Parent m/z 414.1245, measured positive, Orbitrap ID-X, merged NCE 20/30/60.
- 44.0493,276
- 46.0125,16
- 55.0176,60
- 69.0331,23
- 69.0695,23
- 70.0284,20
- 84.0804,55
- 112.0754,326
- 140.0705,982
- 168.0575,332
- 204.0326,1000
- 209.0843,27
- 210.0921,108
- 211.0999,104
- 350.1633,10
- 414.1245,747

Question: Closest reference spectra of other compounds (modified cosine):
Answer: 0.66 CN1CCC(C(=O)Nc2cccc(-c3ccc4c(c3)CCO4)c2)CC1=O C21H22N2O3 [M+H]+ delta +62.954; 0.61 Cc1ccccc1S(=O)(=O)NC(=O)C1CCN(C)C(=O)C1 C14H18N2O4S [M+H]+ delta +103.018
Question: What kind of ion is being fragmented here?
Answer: [M+H]+
Question: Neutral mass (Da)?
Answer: 413.1176
Question: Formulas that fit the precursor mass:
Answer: C18H24ClN3O4S (-0.9 ppm), C12H23ClF3N3O7 (-1.1 ppm), C10H26Cl2FN7O3S (-1.6 ppm), C15H19N5O9 (-2.6 ppm); 97 CHNOPSFCl formulas within 5 ppm
Question: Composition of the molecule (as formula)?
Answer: C18H24ClN3O4S
Question: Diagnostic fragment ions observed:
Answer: 84.0804 = tetrahydropyridinium (piperidine type)
Question: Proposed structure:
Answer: C1CCC(=O)N(CCS(=O)(=O)N2CCN(c3cc(Cl)ccc3C)CC2)C1=O
